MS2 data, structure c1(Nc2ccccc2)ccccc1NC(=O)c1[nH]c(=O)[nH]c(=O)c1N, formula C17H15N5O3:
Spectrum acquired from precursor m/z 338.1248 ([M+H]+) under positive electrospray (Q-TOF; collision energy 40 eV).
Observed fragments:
# m/z|Abundance|annotation
126.0303|100|C4H4N3O2+
154.0252|60|C5H4N3O3+
168.0811|30|C12H10N+
185.1079|28|C12H13N2+
205.0763|30|
232.0874|29|
275.0932|35|C16H11N4O+
303.0879|34|C17H11N4O2+
CCS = 179.7
